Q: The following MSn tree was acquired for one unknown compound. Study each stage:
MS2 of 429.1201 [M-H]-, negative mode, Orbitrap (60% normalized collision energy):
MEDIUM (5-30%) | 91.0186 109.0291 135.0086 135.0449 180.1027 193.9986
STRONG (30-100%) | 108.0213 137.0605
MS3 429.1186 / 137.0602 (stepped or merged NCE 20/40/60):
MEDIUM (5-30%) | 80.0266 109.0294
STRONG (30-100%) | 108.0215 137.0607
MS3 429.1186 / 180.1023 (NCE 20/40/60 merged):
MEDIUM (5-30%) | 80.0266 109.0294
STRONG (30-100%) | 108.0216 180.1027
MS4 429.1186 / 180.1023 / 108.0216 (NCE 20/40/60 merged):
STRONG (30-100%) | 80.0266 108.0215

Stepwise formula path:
C20H21ClF3N2O3-, minus C12H12ClF3N2O gives C8H9O2-
C20H21ClF3N2O3-, minus C10H7ClF3NO gives C10H14NO2-
Formula: C20H22ClF3N2O3
Smiles: CCOc1cccc(OCCN(C)C)c1C(=O)Nc1ccc(Cl)c(C(F)(F)F)c1
